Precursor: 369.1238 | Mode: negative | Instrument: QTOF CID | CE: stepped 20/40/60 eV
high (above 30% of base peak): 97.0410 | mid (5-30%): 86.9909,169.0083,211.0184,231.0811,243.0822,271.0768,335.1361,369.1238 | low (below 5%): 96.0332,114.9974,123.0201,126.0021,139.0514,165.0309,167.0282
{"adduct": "[M-H]-", "precursor_ion": "C15H21N4O5S-", "formula": "C15H22N4O5S", "rdbe": "7", "groups": "amide; methoxy; thioether; piperazine", "smiles": "COCC(=O)N1CCN(C(=O)CSCC(=O)Nc2cc(C)on2)CC1"}
